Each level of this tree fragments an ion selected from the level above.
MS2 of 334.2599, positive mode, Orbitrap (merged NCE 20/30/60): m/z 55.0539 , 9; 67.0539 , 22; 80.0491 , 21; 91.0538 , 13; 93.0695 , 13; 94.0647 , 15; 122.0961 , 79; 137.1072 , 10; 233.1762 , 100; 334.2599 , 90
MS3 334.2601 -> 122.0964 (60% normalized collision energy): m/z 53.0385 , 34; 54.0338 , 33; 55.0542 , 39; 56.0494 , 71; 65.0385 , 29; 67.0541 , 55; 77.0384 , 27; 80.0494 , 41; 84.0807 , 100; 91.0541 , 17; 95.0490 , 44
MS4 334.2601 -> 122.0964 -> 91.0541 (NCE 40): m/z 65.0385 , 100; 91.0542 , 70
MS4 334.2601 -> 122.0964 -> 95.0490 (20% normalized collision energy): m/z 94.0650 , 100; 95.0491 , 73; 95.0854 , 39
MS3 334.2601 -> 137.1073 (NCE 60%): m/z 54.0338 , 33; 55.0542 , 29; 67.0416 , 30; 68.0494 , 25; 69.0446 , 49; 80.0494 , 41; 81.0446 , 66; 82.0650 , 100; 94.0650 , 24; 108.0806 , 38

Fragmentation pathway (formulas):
C18H32N5O+ -(C10H20N4O)-> C8H12N+ -(CH5N)-> C7H7+
C18H32N5O+ -(C10H19N3O)-> C8H13N2+
1. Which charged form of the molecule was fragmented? [M+H]+
2. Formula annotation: C18H31N5O
3. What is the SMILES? c1c(CN2CCC(NC3CCOCC3)CC2)nnn1C1CCCC1
